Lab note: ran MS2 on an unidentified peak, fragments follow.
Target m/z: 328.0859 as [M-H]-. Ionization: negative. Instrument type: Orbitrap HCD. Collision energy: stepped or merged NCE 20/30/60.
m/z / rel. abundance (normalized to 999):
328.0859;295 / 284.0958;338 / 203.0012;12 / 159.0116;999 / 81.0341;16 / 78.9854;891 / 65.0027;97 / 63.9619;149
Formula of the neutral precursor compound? C14H19NO6S. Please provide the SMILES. Cc1oc(C(=O)N2CCCCC2CC(=O)O)cc1S(C)(=O)=O.
